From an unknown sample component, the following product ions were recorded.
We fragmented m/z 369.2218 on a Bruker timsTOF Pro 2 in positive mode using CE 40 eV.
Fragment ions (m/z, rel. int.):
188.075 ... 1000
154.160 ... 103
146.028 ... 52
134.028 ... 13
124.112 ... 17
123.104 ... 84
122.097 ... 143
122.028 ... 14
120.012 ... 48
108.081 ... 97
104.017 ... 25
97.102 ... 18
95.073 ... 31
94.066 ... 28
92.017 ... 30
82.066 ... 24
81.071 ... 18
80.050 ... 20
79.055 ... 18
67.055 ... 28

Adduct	[M+H]+
Neutral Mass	368.2134
Precursor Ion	C19H33N2O3S+
Fragments	188.075 C8H14NO2S+; 154.160 C10H20N+; 122.097 C8H12N+
Formula	C19H32N2O3S
Rdbe	5
Groups	amide; tertiary amine
Smiles	CC1CCC(N(C(=O)CN2CCS(=O)(=O)CC2C2CC2)C2CC2)CC1
